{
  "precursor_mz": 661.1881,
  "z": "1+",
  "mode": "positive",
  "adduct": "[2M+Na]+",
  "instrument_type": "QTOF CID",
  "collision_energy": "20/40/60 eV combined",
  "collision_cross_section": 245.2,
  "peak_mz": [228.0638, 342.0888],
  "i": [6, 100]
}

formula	C15H17N3O3S
fragments	228.0638 C11H11NNaO3+
groups	amide, thioether, benzene ring, imidazole
smiles	CC(Sc1nccn1C)C(=O)Nc1ccc2c(c1)OCCO2
name	N-(2,3-dihydro-1,4-benzodioxin-6-yl)-2-[(1-methyl-1H-imidazol-2-yl)sulfanyl]propanamide
